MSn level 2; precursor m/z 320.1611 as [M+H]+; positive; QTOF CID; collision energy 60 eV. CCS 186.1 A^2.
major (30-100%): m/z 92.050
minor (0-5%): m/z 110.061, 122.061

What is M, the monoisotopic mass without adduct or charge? 319.1532. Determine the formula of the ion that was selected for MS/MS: C16H22N3O4+. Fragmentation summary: 122.061 C7H8NO+, 92.050 C6H6N+. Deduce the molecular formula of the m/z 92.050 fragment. C6H6N+. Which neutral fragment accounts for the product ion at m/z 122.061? C9H14N2O3. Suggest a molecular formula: C16H21N3O4. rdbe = 8. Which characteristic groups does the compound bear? amide; methoxy; pyridine. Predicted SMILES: COc1cccnc1CNC(=O)c1cc(COC(C)(C)C)on1.
